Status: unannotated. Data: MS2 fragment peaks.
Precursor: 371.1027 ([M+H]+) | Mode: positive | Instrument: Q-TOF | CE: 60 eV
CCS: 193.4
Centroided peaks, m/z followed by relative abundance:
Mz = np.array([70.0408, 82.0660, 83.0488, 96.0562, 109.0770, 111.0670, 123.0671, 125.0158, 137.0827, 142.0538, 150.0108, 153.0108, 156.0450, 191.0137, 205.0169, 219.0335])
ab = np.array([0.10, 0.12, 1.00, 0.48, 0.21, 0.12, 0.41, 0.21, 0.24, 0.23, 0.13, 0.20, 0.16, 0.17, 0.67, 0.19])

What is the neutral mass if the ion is [M+H]+? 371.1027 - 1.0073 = 370.0954 Da.
formula_candidates=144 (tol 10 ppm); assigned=C17H15ClN6O2; error=+2.5 ppm; rdbe=13
Here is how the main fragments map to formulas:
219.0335 C11H8ClN2O+, loss of C6H8N4O
205.0169 C10H6ClN2O+, loss of C7H10N4O
153.0108 C8H6ClO+, loss of C9H10N6O
137.0827 C6H9N4+, loss of C11H7ClN2O2
125.0158 C7H6Cl+, loss of C10H10N6O2; chlorobenzyl
123.0671 C5H7N4+, loss of C12H9ClN2O2
96.0562 C4H6N3+, loss of C13H10ClN3O2
In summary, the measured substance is Cc1cc(Cl)cc2cc(-c3noc(C4Cn5cnnc5CN4C)n3)oc12, of composition C17H15ClN6O2.
